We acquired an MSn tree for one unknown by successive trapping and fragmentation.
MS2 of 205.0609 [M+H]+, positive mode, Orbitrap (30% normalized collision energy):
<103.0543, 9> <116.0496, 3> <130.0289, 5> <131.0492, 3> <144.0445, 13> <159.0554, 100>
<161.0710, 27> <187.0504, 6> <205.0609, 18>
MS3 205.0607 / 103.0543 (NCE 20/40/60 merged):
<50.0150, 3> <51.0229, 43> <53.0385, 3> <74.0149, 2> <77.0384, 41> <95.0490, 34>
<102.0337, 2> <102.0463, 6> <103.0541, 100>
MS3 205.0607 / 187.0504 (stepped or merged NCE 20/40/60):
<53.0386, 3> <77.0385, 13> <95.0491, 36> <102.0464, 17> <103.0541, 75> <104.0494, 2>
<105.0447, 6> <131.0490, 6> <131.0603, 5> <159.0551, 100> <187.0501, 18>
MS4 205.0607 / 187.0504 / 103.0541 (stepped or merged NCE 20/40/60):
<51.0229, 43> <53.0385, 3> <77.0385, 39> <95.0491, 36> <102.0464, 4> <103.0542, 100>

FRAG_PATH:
C10H9N2O3+, minus H2O gives C10H7N2O2+
FORMULA: C10H8N2O3
SMILES: O=C(O)Cc1n[nH]c(=O)c2ccccc12
